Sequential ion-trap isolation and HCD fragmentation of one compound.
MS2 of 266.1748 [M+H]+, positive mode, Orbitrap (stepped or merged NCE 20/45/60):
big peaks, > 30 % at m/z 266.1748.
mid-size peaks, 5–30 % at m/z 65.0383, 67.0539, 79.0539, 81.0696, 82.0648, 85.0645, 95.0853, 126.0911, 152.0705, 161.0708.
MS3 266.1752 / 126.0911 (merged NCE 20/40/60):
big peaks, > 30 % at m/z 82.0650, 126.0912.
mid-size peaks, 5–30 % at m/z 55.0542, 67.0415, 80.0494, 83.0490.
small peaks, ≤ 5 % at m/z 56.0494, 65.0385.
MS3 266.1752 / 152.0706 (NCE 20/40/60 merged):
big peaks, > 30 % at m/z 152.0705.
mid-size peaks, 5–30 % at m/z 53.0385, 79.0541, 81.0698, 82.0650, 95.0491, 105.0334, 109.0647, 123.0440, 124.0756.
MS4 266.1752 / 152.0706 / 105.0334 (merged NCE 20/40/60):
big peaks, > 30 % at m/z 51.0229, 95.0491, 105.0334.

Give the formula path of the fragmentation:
C15H24NO3+, minus C8H12O2 gives C7H12NO+
C15H24NO3+, minus C7H14O gives C8H10NO2+, minus CH5NO gives C7H5O+
{"formula": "C15H23NO3", "smiles": "O=C(O)CC1CCN(C(=O)C2CCC=CCC2)CC1"}
